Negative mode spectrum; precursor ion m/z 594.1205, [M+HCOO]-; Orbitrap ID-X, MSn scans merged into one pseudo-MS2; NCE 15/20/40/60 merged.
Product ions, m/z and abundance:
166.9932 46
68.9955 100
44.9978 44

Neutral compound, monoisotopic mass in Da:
549.1222
Give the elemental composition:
C24H21F6NO7
Product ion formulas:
166.9932 C3HF6O-; 68.9955 CF3-; 44.9978 CHO2-
Structural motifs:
alcohol, carbamate, benzene ring, piperidine, trifluoromethyl
Any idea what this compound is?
KML-29
In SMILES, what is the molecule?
O=C(OC(C(F)(F)F)C(F)(F)F)N1CCC(C(O)(c2ccc3c(c2)OCO3)c2ccc3c(c2)OCO3)CC1
